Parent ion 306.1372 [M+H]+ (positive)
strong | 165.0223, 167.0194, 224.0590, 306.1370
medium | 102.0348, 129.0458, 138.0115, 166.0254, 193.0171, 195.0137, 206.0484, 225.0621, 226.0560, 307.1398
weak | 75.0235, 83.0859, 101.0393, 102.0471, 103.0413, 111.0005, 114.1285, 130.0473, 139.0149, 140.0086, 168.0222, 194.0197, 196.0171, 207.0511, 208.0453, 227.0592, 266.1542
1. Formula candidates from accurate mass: C16H20ClN3O (+1.4 ppm), C14H16FN5O2 (+3.7 ppm), C17H23NS2 (+9.0 ppm), C19H16FN3 (-9.5 ppm); 31 CHNOPSFCl formulas within 10 ppm
2. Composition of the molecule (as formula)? C16H20ClN3O
3. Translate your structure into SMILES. c1cc(Cl)c2[nH]nc(CC(=O)N(C)C3CCCCC3)c2c1
4. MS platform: Bruker timsTOF Pro 2
5. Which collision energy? stepped 20/40/60 eV
6. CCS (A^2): 173.6
